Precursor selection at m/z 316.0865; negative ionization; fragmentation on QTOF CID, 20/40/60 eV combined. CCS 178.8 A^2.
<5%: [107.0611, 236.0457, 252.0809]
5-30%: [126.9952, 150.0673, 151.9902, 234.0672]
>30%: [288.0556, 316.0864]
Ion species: [M-H]-. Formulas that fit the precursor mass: C16H16ClN3O2 (+2.1 ppm), C9H18F2N3O5P (-4.5 ppm), C22H11N3 (-4.8 ppm), C9H21ClN3O5P (+9.6 ppm), C14H15ClF3N3 (+9.8 ppm); 56 CHNOPSFCl formulas within 10 ppm. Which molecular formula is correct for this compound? C16H16ClN3O2. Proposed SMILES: CNc1cc(C(=O)NC2CCOc3c(Cl)cccc32)ccn1.
